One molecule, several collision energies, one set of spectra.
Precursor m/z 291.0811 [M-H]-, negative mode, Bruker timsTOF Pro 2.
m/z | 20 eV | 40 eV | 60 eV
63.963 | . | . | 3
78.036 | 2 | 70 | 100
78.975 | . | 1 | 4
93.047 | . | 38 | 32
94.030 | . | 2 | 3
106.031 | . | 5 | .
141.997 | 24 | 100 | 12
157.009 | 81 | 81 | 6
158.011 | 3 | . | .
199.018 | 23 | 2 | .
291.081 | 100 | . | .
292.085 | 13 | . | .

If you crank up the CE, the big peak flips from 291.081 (C14H15N2O3S-) to 78.036 (C5H4N-).
fragments: 199.018 C7H7N2O3S-; 157.009 C5H5N2O2S-; 141.997 C5H4NO2S-; 78.036 C5H4N-
formula: C14H16N2O3S
smiles: O=S(=O)(NC(CO)Cc1ccccc1)c1cccnc1
name: N-[(2R)-1-hydroxy-3-phenylpropan-2-yl]pyridine-3-sulfonamide
